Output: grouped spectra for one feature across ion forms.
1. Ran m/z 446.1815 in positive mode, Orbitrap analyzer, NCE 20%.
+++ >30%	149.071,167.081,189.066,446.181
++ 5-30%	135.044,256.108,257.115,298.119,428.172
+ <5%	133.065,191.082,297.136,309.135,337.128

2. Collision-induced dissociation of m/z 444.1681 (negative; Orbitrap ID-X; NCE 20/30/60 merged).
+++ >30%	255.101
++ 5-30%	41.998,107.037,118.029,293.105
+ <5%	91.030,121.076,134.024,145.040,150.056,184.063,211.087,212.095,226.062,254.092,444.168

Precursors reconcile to 445.1742 from 446.1815 as [M+H]+; 445.1754 from 444.1681 as [M-H]-.
1. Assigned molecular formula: C24H23N5O4
2. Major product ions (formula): from the [M-H]- precursor, 118.029 C7H4NO-; 41.998 CNO-
3. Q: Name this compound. N-(4-{[5-(4-methoxyphenyl)-1,3,4-oxadiazol-2-yl]methoxy}phenyl)-4,5,6,7-tetrahydro-1H-indazole-3-carboxamide
4. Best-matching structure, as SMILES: COc1ccc(-c2nnc(COc3ccc(NC(=O)c4n[nH]c5c4CCCC5)cc3)o2)cc1
